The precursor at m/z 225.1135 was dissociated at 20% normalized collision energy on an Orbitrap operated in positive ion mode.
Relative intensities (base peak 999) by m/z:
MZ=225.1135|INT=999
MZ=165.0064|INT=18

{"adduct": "[M+H]+", "formula": "C13H12N4", "rdbe": "10"}
